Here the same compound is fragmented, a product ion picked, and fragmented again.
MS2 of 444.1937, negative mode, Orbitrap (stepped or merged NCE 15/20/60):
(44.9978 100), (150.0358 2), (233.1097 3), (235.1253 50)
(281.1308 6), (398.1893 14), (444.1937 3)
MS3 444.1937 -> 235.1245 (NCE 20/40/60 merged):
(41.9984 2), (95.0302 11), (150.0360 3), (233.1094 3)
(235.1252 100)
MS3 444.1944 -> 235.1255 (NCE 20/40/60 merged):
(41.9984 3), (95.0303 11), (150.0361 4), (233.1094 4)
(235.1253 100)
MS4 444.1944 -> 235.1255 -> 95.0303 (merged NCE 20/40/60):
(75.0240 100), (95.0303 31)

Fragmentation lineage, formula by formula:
C23H27FN3O5- -(C10H11NO4)-> C13H16FN2O- -(C7H12N2O)-> C6H4F-
1. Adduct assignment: [M+HCOO]-
2. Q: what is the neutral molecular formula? C22H26FN3O3
3. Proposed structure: COc1cccc(CNC(=O)N2CCC(C(=O)NCc3ccc(F)cc3)CC2)c1
